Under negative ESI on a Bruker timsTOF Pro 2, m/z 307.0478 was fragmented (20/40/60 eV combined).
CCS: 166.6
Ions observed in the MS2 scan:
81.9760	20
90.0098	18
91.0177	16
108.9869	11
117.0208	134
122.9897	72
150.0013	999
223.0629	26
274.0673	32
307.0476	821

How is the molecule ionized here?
[M-H]-
Which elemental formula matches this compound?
C13H10F2N4OS
Compound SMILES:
FC(F)Oc1ccc(CSc2ncnc3[nH]cnc23)cc1
Q: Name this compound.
6-({[4-(difluoromethoxy)phenyl]methyl}sulfanyl)-9H-purine
